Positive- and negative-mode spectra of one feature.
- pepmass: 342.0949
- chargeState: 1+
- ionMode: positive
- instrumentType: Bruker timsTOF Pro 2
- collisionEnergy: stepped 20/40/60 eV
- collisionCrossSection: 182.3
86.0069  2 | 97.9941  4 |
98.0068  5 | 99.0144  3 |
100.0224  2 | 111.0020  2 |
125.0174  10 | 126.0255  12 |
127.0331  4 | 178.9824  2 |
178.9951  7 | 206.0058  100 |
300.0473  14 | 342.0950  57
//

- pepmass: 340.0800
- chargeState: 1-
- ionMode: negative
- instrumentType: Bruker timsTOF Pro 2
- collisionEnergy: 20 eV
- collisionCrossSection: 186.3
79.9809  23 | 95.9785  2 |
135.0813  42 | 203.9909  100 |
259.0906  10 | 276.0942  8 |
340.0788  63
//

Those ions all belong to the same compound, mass 341.0876 from 342.0949 as [M+H]+; 341.0873 from 340.0800 as [M-H]-.
Neutral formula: C14H19N3O3S2
Main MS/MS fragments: from the [M-H]- precursor, 259.0906 C14H15N2OS-; 203.9909 C5H6N3O2S2-; 135.0813 C9H11O-; 79.9809 H2NO2S-
Molecular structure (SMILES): CC(C)c1ccccc1OCCNc1ncc(S(N)(=O)=O)s1
